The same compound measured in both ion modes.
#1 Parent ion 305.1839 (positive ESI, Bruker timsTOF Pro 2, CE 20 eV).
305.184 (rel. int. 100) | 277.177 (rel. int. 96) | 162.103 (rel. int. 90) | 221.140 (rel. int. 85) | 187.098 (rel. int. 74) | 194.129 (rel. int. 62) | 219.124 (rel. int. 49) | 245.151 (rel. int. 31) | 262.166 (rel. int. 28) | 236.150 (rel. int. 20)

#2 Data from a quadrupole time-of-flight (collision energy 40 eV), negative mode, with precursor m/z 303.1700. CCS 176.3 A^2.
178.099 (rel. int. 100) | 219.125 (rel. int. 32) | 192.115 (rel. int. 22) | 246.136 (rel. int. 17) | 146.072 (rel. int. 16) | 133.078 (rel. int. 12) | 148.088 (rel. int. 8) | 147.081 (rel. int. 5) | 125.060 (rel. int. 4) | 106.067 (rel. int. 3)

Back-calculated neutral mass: 304.1766 from 305.1839 as [M+H]+; 304.1773 from 303.1700 as [M-H]-.
FORMULA: C13H20N8O
FRAGMENTS: from the [M-H]- precursor, 219.125 C11H15N4O-, 192.115 C10H14N3O-, 178.099 C9H12N3O-, 146.072 C8H8N3-, 133.078 C8H9N2-
SMILES: COCc1n[nH]c(C2CN(c3nnnn3C)CC2C2CC2)n1
